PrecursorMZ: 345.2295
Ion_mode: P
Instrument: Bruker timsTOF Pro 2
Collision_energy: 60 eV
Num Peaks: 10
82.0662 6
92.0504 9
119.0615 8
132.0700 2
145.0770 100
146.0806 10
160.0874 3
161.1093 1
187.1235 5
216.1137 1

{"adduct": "[M+H]+", "neutral_mass": "344.2212", "formula": "C19H28N4O2", "fragments": "187.1235 C12H15N2+; 160.0874 C9H10N3+; 145.0770 C9H9N2+; 119.0615 C7H7N2+; 92.0504 C6H6N+; 82.0662 C5H8N+", "smiles": "CON1CCC(C(=O)NC(C)c2nc3ccccc3n2C(C)C)CC1"}
